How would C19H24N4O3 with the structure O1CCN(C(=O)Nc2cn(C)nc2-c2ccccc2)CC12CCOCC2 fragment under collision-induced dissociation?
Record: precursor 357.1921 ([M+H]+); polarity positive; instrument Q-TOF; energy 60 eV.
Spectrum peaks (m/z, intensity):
104.050/0.11
128.050/0.06
130.030/0.11
130.066/0.07
131.062/0.11
132.045/0.17
141.046/0.08
145.077/0.16
155.062/0.17
159.057/0.14
167.049/0.31
182.072/1.00
185.060/0.13
200.083/0.53
Ion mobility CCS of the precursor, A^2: 191.1
